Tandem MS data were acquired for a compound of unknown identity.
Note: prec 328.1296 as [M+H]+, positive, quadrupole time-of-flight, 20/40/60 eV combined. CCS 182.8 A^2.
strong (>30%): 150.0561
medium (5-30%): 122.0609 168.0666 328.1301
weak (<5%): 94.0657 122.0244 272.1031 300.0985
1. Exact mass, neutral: 327.1219
2. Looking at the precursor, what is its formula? C17H18N3O4+
3. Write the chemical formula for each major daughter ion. 122.0609 C7H8NO+; 94.0657 C6H8N+
4. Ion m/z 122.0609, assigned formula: C7H8NO+
5. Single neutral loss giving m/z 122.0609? C10H10N2O3
6. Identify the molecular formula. C17H17N3O4
7. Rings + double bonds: 11
8. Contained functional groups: methoxy, benzene ring
9. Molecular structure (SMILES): COc1ccc(-c2noc(-c3coc(C4CCC4)n3)n2)cc1OC
